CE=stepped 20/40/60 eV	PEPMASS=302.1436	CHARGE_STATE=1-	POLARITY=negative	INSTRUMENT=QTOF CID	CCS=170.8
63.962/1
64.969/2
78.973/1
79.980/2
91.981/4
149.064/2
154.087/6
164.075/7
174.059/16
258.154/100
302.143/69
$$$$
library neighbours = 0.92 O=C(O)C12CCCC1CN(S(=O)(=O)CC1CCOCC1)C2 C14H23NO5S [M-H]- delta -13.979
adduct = [M-H]-
formula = C14H25NO4S
fragments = 258.154 C13H24NO2S-, 174.059 C7H12NO2S-, 164.075 C6H14NO2S-, 154.087 C8H12NO2-, 91.981 CH2NO2S-
groups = carboxylic acid; sulfonamide; pyrrolidine
smiles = CC(C)(C)CCS(=O)(=O)N1CCC2(C(=O)O)CCCC12
